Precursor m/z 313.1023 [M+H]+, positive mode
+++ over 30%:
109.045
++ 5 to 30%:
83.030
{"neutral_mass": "312.0944", "formula": "C14H17FN2O3S", "fragments": "109.045 C7H6F+", "diagnostic_ions": "109.045 = fluorobenzyl", "smiles": "CC(C)(C)c1nnc(CS(=O)(=O)Cc2ccc(F)cc2)o1", "name": "2-tert-butyl-5-{[(4-fluorophenyl)methanesulfonyl]methyl}-1,3,4-oxadiazole", "instrument": "Bruker timsTOF Pro 2", "collision_energy": "60 eV", "ccs": "166.3"}
